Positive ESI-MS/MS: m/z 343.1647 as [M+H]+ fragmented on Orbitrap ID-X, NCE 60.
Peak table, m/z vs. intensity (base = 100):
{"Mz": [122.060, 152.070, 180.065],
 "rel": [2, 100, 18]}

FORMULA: C19H22N2O4
SMILES: COc1cn(CC(=O)N2CCOC(c3ccccc3)C2)c(C)cc1=O
